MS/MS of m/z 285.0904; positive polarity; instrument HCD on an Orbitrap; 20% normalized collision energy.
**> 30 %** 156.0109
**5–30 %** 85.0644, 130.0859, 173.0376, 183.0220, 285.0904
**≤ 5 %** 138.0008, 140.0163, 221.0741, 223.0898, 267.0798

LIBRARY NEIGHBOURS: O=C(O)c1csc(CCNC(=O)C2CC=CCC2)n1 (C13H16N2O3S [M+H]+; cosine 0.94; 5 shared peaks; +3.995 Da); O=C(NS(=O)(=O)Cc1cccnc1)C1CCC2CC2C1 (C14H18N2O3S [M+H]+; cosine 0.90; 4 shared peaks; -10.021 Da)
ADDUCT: [M+H]+
NEUTRAL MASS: 284.0831
FORMULA: C12H16N2O4S
SMILES: O=C(O)c1csc(CCNC(=O)C2CCCCO2)n1
